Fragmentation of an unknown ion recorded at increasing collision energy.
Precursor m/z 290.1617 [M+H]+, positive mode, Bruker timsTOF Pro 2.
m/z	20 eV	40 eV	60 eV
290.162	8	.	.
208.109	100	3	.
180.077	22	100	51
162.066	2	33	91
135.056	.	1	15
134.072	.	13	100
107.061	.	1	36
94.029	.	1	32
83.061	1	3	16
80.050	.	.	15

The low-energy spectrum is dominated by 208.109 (C10H14N3O2+), the high-energy spectrum by 134.072 (C7H8N3+).
1. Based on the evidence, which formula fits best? C14H19N5O2
2. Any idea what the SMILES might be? c1(C)nccn1CCNc1ncc(C(=O)OCC)c(C)n1
